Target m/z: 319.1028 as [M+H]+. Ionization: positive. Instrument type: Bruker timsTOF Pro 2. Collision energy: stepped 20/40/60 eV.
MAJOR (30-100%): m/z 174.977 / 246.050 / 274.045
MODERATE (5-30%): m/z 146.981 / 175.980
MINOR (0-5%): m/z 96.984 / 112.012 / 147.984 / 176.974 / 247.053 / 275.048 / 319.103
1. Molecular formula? C14H17ClF2N2O2
2. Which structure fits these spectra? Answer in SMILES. CCNC(=O)C(C)(C)CNC(=O)c1cc(F)c(Cl)cc1F
